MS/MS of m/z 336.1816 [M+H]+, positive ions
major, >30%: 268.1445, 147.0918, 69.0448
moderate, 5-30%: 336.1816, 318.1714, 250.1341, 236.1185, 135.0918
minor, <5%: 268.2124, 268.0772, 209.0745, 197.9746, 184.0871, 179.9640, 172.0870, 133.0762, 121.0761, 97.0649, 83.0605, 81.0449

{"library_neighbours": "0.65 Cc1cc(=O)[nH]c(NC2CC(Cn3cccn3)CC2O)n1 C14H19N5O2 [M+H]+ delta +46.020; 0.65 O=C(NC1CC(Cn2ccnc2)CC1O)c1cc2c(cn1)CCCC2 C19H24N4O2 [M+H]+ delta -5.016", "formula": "C19H21N5O", "smiles": "OC(c1ncc[nH]1)C1CCN(c2cnc(-c3ccccc3)cn2)CC1", "instrument": "Orbitrap ID-X", "collision_energy": "30% (normalized)"}
